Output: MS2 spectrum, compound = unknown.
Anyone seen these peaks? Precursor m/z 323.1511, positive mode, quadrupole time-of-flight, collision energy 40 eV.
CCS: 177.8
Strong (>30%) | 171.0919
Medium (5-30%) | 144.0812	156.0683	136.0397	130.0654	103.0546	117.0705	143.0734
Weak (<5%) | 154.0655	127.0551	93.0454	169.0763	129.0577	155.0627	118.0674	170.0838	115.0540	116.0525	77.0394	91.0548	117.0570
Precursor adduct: [M+H]+. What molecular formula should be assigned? C18H18N4O2. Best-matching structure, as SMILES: n1(-c2cccc(C(C)NC(=O)c3cc(C4CC4)on3)c2)cccn1. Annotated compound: 5-cyclopropyl-N-{1-[3-(1H-pyrazol-1-yl)phenyl]ethyl}-1,2-oxazole-3-carboxamide.
